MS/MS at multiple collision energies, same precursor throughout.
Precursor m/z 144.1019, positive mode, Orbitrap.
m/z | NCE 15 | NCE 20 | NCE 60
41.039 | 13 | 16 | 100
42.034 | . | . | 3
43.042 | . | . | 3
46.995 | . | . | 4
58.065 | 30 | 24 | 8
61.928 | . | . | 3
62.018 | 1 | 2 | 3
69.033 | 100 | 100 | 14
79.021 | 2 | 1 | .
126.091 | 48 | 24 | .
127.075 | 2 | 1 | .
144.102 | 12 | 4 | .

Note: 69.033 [C4H5O+] is the top peak at low CE, replaced by 41.039 [C3H5+] once the energy is high.
ADDUCT	[M+H]+
FRAGMENTS	126.091 C7H12NO+, 69.033 C4H5O+, 58.065 C3H8N+, 41.039 C3H5+
FORMULA	C7H13NO2
SMILES	C=C(C)C(=O)NCC(C)O
NAME	N-(2-Hydroxypropyl)methacrylamide
